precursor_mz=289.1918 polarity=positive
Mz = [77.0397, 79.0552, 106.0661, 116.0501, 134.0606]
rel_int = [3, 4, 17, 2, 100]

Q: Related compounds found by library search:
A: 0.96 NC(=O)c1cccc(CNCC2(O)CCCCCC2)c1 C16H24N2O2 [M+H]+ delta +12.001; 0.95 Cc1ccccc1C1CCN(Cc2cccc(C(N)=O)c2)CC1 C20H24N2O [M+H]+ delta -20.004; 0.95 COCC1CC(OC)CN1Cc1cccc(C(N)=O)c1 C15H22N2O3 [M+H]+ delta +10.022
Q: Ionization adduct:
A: [M+H]+
Q: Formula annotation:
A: C17H24N2O2
Q: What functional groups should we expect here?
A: amide; tertiary amine; benzene ring
Q: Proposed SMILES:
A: NC(=O)c1cccc(CN2CCOCC(C3CCC3)C2)c1
Q: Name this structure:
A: 3-[(6-cyclobutyl-1,4-oxazepan-4-yl)methyl]benzamide
Q: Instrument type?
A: Bruker timsTOF Pro 2
Q: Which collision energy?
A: 40 eV
